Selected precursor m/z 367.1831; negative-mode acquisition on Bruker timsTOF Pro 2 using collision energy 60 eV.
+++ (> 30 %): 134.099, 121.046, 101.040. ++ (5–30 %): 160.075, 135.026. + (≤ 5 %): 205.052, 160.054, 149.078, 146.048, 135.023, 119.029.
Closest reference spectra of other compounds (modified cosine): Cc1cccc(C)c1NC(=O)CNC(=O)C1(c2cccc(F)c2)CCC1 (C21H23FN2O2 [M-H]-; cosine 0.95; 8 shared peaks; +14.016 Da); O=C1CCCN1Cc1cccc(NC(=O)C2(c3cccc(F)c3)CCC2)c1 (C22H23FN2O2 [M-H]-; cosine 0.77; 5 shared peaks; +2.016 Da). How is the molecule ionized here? [M-H]-. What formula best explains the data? C22H25FN2O2. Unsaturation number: 11. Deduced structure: Cc1cc(C)c(NC(=O)CNC(=O)C2(c3cccc(F)c3)CCC2)c(C)c1.
